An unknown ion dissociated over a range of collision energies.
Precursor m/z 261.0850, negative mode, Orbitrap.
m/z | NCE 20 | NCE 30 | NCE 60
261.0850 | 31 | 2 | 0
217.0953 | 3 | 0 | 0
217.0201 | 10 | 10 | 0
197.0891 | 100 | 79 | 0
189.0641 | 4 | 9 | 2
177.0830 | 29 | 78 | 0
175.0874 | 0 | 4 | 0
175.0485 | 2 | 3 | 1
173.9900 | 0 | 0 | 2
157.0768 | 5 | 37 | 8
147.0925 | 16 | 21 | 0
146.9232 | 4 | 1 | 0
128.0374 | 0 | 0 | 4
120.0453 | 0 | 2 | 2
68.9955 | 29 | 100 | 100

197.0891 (C10H11F2N2-) dominates at low energy and 68.9955 (CF3-) at high energy.
Which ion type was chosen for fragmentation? [M-H]-
Major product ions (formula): 197.0891 C10H11F2N2-, 177.0830 C10H10FN2-, 157.0768 C10H9N2-, 147.0925 C9H11N2-, 68.9955 CF3-
What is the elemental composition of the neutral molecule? C11H13F3N2O2
Structure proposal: CCC(C(=O)O)n1nc(C(F)(F)F)c2c1CCC2
